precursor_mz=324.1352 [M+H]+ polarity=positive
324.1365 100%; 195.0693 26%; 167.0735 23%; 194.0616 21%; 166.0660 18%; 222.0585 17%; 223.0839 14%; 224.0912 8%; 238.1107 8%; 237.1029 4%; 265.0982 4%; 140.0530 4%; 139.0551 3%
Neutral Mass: 323.1270
Candidate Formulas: C11H23ClN5O2P (+0.4 ppm), C18H17N3O3 (+2.9 ppm), C14H21F3NO2P (+5.3 ppm), C18H20ClF2N (+8.3 ppm), C15H18F5NO (-9.1 ppm); 42 CHNOPSFCl formulas within 10 ppm
Formula: C18H17N3O3
Precursor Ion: C18H18N3O3+
Groups: amide; benzene ring; pyridine; furan
Smiles: CNC(=O)CN(C)C(=O)c1cc(-c2ccco2)nc2ccccc12
Instrument: Bruker timsTOF Pro 2
Collision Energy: 20/40/60 eV combined
Ccs: 177.1
